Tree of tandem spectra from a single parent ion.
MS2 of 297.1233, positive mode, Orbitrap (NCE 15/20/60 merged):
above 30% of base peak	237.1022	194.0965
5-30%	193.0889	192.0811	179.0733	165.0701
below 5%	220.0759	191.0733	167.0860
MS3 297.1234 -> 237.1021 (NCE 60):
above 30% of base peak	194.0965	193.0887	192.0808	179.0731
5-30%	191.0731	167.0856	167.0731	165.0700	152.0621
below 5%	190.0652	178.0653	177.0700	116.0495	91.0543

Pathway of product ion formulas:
C17H17N2O3+ -(C2H4O2)-> C15H13N2O+
Adduct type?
[M+H]+
Empirical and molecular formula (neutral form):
C17H16N2O3
What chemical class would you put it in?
Organoheterocyclic compounds > Benzazepines > Dibenzazepines
SMILES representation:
NC(=O)N1c2ccccc2CC(OC(C)=O)c2ccccc21
Name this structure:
Eslicarbazepine acetate
